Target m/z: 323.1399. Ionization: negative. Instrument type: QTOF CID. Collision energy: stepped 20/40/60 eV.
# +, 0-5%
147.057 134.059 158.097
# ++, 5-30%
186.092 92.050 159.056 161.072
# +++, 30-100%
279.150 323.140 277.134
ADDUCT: [M-H]-
NEUTRAL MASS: 324.1474
PRECURSOR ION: C19H19N2O3-
FRAGMENTS: 279.150 C18H19N2O-, 277.134 C18H17N2O-, 186.092 C12H12NO-
NEUTRAL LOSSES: CO2 (carbon dioxide) to 279.150; CH2O2 (formic acid (or H2O + CO)) to 277.134
FORMULA: C19H20N2O3
RDBE: 11
GROUPS: carboxylic acid; amide; benzene ring; pyridine; piperidine
SMILES: Cc1ccc(C(=O)N2CCC(c3ccccc3C(=O)O)CC2)cn1
